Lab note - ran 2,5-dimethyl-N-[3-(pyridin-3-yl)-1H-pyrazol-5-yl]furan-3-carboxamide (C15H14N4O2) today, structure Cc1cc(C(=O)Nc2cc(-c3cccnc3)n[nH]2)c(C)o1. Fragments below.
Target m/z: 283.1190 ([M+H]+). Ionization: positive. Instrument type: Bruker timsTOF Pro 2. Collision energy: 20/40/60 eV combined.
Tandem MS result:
283.1200 999 C15H15N4O2+
265.1090 155 C15H13N4O+
187.0620 123 C9H7N4O+
131.0609 198
123.0448 92 C7H7O2+
105.0453 133
104.0500 97
79.0424 202 C5H5N+
